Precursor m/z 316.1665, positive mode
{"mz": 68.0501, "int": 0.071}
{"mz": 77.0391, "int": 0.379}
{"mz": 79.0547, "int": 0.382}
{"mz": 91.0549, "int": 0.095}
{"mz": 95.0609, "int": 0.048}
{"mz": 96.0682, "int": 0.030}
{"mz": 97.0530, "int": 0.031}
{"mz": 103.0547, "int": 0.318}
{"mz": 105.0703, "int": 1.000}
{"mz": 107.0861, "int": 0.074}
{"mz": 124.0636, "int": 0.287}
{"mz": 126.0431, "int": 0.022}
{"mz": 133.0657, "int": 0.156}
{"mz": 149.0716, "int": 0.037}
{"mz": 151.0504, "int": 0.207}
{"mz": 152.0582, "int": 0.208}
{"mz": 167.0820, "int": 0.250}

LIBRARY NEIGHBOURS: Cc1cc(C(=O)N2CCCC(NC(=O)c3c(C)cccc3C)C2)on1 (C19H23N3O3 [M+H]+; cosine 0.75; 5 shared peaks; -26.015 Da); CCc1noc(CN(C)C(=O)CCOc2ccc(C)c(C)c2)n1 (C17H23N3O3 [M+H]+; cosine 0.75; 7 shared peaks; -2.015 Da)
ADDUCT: [M+H]+
NEUTRAL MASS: 315.1583
FORMULA: C17H21N3O3
DIAGNOSTIC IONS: 77.0391 = phenyl
SMILES: COc1cnc(C(C)(C)NC(=O)c2cc(C)cc(C)c2)[nH]c1=O
INSTRUMENT: Bruker timsTOF Pro 2
COLLISION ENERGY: 60 eV
CCS: 183.3
